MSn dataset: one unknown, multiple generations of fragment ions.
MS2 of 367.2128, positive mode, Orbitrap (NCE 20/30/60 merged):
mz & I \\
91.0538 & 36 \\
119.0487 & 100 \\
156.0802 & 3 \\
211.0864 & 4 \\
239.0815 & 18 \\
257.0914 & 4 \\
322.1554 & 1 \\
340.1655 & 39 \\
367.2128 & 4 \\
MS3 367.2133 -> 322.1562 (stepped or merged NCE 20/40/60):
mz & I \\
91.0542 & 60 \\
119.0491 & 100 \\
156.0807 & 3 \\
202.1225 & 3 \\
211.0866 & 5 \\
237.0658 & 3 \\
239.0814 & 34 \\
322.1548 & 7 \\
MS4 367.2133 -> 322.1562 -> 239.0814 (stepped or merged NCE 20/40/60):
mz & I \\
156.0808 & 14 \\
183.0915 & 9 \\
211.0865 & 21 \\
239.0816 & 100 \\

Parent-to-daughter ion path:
C21H27N4O2+ -(C2H7N)-> C19H20N3O2+ -(C5H9N)-> C14H11N2O2+
Which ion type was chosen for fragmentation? [M+H]+. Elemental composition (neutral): C21H26N4O2. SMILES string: CCNC(=O)c1ccc(NCc2cccc(C(=O)N3CCCCC3)c2)nc1.
